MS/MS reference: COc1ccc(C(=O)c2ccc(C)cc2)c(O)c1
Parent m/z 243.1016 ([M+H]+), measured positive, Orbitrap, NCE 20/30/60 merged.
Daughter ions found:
65.0384   56, 67.0541   32, 91.0540   114, 95.0490   248, 108.0205   51, 109.0646   63, 119.0491   274, 123.0440   24, 151.0391   999, 243.1022   402
